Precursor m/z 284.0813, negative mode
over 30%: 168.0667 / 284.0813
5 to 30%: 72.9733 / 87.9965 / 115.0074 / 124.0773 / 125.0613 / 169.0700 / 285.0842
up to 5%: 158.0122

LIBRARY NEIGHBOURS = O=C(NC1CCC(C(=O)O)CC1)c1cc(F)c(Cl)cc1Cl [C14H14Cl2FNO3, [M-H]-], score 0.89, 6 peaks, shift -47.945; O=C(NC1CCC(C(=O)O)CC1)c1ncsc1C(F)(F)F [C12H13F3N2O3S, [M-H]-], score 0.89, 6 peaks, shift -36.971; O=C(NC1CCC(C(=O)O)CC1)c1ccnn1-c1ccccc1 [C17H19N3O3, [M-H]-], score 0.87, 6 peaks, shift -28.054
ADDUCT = [M-H]-
CANDIDATE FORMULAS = C11H8FN9 (-0.3 ppm), C9H19NO7S (+1.2 ppm), C12H16ClN3O3 (+2.0 ppm), C8H9F2N9O (-4.3 ppm); 30 CHNOPSFCl formulas within 10 ppm
FORMULA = C12H16ClN3O3
FRAGMENTS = 168.0667 C8H10NO3-, 125.0613 C7H9O2-, 124.0773 C7H10NO-, 115.0074 C4H4ClN2-
RDBE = 6
GROUPS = carboxylic acid, amide, pyrazole, aryl chloride
SMILES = c1nn(C)c(C(=O)NC2CCC(C(=O)O)CC2)c1Cl
INSTRUMENT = Bruker timsTOF Pro 2
COLLISION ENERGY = 20/40/60 eV combined
CCS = 163.5
